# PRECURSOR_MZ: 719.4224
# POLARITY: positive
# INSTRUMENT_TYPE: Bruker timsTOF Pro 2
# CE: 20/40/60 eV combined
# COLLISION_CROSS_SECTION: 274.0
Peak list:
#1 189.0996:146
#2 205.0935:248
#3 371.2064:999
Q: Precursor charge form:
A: [2M+Na]+
Q: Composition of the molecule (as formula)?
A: C18H28N4O3
Q: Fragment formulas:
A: 371.2064 C18H28N4NaO3+; 189.0996 C9H14N2NaO+
Q: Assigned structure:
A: COc1c(C)cnc(CNC(=O)NCCN2CCCCCC2=O)c1C
